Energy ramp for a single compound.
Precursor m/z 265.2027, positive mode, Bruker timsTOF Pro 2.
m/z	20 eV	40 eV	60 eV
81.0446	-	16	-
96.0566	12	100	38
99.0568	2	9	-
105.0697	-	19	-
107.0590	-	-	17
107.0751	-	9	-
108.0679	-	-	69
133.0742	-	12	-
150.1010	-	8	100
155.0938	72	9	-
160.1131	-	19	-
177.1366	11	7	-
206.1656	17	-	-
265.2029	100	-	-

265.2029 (C14H25N4O+) is most intense at low collision energy but is overtaken by 150.1010 (C8H12N3+) at high collision energy.
ADDUCT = [M+H]+
FRAGMENTS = 206.1656 C12H20N3+, 155.0938 C6H11N4O+, 150.1010 C8H12N3+, 108.0679 C6H8N2+, 107.0590 C6H7N2+, 96.0566 C4H6N3+, 81.0446 C4H5N2+
FORMULA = C14H24N4O
SMILES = CNC(=O)Cn1cc(NC2CC(C)(C)CC2C)cn1
NAME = N-methyl-2-{4-[(2,4,4-trimethylcyclopentyl)amino]-1H-pyrazol-1-yl}acetamide
